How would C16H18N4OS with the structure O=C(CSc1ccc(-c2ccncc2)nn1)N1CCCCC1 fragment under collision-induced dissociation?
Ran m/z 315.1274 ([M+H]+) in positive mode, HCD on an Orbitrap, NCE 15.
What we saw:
peak_mz | 315.1273 | 230.0382 | 202.0433 | 86.0964
intensity | 1000 | 444 | 41 | 26
assignment | C16H19N4OS+ | C11H8N3OS+ | C10H8N3S+ | C5H12N+
